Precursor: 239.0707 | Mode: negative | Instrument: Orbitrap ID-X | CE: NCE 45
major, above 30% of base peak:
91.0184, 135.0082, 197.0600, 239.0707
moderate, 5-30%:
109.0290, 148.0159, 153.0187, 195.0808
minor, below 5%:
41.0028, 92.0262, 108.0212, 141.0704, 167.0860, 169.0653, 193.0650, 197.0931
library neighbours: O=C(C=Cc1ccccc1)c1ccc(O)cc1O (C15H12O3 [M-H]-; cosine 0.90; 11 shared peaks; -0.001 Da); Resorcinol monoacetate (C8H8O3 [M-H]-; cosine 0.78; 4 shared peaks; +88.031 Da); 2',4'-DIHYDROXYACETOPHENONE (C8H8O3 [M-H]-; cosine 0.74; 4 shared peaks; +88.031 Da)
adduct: [M-H]-
neutral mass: 240.0786
formula: C15H12O3
fragments: 197.0600 C13H9O2-, 195.0808 C14H11O-, 148.0159 C8H4O3-, 135.0082 C7H3O3-, 91.0184 C6H3O-
np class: Shikimates and Phenylpropanoids > Flavonoids > Flavanones
smiles: C1(=O)CC(c2ccccc2)Oc2cc(O)ccc21
name: 7-hydroxyflavanone
reported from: Virola surinamensis, Zuccagnia punctata, Muntingia calabura, among others
